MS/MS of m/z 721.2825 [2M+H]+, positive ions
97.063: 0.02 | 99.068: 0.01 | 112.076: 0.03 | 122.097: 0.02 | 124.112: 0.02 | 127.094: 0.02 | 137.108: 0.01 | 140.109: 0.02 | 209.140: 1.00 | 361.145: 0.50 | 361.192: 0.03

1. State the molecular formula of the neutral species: C16H20N6O2S
2. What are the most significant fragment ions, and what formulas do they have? 209.140 C10H17N4O+, 112.076 C6H10NO+
3. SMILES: CC(c1nc(-c2cccs2)no1)N1CCCC(O)(Cn2ccnn2)C1
4. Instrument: Bruker timsTOF Pro 2
5. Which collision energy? stepped 20/40/60 eV
6. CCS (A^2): 248.9
